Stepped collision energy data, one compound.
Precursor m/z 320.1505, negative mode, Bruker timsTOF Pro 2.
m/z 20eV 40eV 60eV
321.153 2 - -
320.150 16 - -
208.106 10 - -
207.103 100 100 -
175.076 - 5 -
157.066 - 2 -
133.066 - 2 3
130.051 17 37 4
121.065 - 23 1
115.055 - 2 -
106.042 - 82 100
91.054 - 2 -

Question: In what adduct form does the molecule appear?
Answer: [M-H]-
Question: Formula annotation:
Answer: C17H23NO5
Question: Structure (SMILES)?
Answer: COc1ccccc1CC(C)CC(=O)N1CCOCC1C(=O)O
